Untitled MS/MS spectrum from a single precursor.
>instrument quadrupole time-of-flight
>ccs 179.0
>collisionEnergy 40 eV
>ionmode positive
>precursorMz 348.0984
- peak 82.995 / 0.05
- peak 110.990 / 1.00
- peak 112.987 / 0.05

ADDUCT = [M+H]+
FORMULA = C17H15F2N3OS
SMILES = N#Cc1cc(F)c(N2CCCN(C(=O)c3ccsc3)CC2)c(F)c1
NAME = 3,5-difluoro-4-[4-(thiophene-3-carbonyl)-1,4-diazepan-1-yl]benzonitrile
